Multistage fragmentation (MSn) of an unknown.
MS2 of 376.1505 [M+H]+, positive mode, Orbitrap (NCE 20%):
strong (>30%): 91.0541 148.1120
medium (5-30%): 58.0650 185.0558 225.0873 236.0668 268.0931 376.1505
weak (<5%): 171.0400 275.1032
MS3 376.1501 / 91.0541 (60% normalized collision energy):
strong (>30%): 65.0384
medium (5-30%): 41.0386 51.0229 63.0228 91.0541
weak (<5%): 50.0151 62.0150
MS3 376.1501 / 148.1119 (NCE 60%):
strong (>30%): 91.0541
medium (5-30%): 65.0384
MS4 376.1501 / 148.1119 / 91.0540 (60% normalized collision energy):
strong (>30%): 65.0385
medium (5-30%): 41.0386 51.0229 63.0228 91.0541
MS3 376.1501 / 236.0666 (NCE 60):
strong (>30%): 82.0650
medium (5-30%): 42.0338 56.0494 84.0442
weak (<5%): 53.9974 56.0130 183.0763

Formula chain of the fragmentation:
C18H22N3O6+, minus C11H15N3O6 gives C7H7+
C18H22N3O6+, minus C8H8N2O6 gives C10H14N+, minus C3H7N gives C7H7+
C18H22N3O6+, minus C8H12O2 gives C10H10N3O4+
- So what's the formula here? C18H21N3O6
- Elucidated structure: C(OC(=O)NC(C)(C)c1nc(C(=O)OC)c(O)c(=O)n1C)c1ccccc1
